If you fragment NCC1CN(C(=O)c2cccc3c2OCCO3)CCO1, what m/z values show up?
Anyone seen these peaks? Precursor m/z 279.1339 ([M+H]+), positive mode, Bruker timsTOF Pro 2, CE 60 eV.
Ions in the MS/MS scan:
107.0133	100 <C6H3O2+>
163.0396	35 <C9H7O3+>
77.0385	30 <C6H5+>
107.0499	17 <C7H7O+>
79.0545	15 <C6H7+>
137.0236	11 <C7H5O3+>
79.0179	9 <C5H3O+>
135.0439	7 <C8H7O2+>
91.0178	6 <C6H3O+>
119.0122	4 <C7H3O2+>
121.0290	4 <C7H5O2+>
81.0331	3 <C5H5O+>
109.0297	2 <C6H5O2+>
